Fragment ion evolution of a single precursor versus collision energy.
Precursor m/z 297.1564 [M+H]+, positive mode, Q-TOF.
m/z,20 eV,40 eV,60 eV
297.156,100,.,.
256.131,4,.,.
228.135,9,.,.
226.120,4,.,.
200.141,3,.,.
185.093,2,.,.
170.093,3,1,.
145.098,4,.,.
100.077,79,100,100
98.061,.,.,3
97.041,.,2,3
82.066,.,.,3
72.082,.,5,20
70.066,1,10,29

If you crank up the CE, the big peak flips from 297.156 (C13H21N4O4+) to 100.077 (C5H10NO+).
- Annotate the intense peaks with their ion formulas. 100.077 C5H10NO+, 72.082 C4H10N+, 70.066 C4H8N+
- What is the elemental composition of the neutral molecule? C13H20N4O4
- Structural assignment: Cc1noc(COC2CN(C(=O)C3CN(C)CCO3)C2)n1
